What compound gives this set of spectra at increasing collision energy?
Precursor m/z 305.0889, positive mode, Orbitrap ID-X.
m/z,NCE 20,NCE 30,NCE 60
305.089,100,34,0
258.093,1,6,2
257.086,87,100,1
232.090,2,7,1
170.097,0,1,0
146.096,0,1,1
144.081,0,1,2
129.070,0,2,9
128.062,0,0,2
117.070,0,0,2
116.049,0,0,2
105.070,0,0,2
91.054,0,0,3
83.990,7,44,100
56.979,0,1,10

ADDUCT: [M+H]+
FRAGMENTS: 257.086 C13H13N4S+
FORMULA: C14H16N4S2
SMILES: c1cccc(CCCc2nn3c(CSC)nnc3s2)c1
